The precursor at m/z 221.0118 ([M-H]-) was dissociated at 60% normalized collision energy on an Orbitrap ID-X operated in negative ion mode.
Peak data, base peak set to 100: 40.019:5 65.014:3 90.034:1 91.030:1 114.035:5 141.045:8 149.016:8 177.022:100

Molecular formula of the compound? C10H7ClN2O2
Which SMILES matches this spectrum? O=C(O)c1cn[nH]c1-c1ccc(Cl)cc1
